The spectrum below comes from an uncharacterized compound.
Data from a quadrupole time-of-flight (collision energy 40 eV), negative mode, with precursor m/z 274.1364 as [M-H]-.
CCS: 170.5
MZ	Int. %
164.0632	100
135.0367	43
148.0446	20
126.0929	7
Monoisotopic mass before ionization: 275.1434
Predicted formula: C15H18FN3O
Functional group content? amide, benzene ring, imidazole, aryl fluoride
Report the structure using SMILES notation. C(NC(=O)CCCC1CC1)c1nc2c(F)cccc2[nH]1
